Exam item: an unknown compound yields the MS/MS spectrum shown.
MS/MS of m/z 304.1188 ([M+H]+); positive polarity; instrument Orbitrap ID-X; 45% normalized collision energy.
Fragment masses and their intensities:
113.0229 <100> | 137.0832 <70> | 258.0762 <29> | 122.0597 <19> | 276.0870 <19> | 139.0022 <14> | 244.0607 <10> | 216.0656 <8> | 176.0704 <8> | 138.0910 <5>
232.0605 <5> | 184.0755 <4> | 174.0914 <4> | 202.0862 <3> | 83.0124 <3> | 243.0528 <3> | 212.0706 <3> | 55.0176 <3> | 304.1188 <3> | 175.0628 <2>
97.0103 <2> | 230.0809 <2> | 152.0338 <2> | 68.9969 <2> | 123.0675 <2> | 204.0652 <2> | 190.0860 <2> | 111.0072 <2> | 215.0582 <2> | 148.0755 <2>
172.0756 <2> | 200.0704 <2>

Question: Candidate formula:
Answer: C16H17NO5
Question: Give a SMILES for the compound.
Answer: CCOc1coc(C(=O)Nc2cc(C)ccc2OC)cc1=O
